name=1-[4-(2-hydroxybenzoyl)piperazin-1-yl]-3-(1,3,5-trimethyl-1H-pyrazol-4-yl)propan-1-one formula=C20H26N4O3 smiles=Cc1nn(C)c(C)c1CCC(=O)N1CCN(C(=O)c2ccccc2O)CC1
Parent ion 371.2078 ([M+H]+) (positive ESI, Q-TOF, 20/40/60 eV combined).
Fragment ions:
+ (≤ 5 %) at m/z 111.092.
++ (5–30 %) at m/z 87.093; 121.029; 165.103.
+++ (> 30 %) at m/z 123.092; 251.187; 371.209.
Ion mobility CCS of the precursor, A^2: 175.8
